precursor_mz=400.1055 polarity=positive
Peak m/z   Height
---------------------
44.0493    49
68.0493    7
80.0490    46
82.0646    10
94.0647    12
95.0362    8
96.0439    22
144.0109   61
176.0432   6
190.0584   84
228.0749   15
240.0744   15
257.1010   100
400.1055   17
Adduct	[M+H]+
Formula	C16H16F3N5O2S
Groups	sulfonamide, pyridine, pyrrolidine, pyrimidine, trifluoromethyl
Smiles	O=S(=O)(c1cccnc1)N1CC2CN(c3nccc(C(F)(F)F)n3)CC2C1
Instrument	Orbitrap ID-X
Collision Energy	NCE 45
